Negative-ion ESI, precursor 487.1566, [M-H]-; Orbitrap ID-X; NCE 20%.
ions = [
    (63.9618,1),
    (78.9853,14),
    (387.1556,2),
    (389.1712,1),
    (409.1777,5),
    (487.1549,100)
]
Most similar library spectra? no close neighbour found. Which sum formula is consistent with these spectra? C22H25FN6O4S. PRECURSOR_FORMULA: C22H24FN6O4S-. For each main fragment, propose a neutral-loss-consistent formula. 409.1777 C21H22FN6O2-; 78.9853 CH3O2S-. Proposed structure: COc1cc(N2CCOCC2)ccc1Nc1ncc(F)c(Nc2ccccc2NS(C)(=O)=O)n1.
